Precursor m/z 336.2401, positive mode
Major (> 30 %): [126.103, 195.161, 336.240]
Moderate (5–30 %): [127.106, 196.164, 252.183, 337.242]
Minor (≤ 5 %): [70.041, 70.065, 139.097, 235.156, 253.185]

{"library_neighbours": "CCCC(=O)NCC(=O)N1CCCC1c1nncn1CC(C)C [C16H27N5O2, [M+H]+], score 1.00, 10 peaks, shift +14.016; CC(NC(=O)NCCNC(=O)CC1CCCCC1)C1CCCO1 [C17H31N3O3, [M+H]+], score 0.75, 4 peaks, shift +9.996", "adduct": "[M+H]+", "candidate_formulas": "C14H30FN5O3 (-1.3 ppm), C17H29N5O2 (+2.1 ppm), C14H33N5O2S (-8.0 ppm), C12H27F2N9 (-8.7 ppm); 11 CHNOPSFCl formulas within 10 ppm", "formula": "C17H29N5O2", "fragments": "252.183 C12H22N5O+; 195.161 C10H19N4+; 126.103 C6H12N3+; 70.065 C4H8N+", "diagnostic_ions": "70.065 = pyrrolinium (proline/pyrrolidine immonium)", "smiles": "CCC(C)C(=O)NCC(=O)N1CCCC1c1nncn1CC(C)C", "instrument": "Bruker timsTOF Pro 2", "collision_energy": "20 eV", "ccs": "178.9"}
